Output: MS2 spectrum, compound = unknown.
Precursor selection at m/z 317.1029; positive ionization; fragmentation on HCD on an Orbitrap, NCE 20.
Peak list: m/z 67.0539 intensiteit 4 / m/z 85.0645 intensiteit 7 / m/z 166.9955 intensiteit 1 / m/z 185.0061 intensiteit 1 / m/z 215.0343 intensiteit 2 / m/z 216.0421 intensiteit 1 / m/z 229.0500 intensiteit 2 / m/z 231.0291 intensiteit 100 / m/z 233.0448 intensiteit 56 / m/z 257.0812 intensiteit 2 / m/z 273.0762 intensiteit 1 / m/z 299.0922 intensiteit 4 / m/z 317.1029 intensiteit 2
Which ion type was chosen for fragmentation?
[M+H]+
Write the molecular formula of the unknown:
C17H16O6
Structure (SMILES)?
c1(OC)c2occc2c(OCC(O)C(=C)C)c2ccc(=O)oc12
Any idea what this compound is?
Apaensin
Organisms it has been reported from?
Angelica dahurica
